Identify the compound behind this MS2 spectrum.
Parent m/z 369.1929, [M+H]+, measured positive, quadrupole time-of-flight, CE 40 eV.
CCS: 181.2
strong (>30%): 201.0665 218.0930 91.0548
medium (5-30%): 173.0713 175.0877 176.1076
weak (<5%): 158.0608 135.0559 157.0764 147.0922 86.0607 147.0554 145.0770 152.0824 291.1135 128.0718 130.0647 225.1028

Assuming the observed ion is [M+H]+, M is 369.1929 - 1.0073 = 368.1856 Da.
Formula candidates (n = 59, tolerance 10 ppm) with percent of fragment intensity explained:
C20H24N4O3 +2.1 ppm, 99%
C14H25N8O2P +4.9 ppm, 100%
C13H21FN10O2 +6.3 ppm, 100%
Candidate C20H24N4O3 preferred (+2.1 ppm, RDBE 11); candidates such as C14H25N8O2P achieve the same coverage only with more heteroatom kinds.
Peak-by-peak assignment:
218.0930 C11H12N3O2+, loss of C9H13NO
201.0665 C11H9N2O2+, loss of C9H16N2O
176.1076 C11H14NO+, loss of C9H11N3O2
175.0877 C10H11N2O+, loss of C10H14N2O2
173.0713 C10H9N2O+, loss of C10H16N2O2
158.0608 C10H8NO+, loss of C10H17N3O2
91.0548 C7H7+, loss of C13H18N4O3; benzyl/tropylium
Proposed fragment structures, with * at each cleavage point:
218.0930 *CC(*)CC(=O)Nc1cccc(NC(N)=O)c1
176.1076 *C1CN(Cc2ccccc2)CCO1
91.0548 *Cc1ccccc1
Answer: 2-(4-benzylmorpholin-2-yl)-N-[3-(carbamoylamino)phenyl]acetamide; C20H24N4O3; NC(=O)Nc1cccc(NC(=O)CC2CN(Cc3ccccc3)CCO2)c1
WARNING: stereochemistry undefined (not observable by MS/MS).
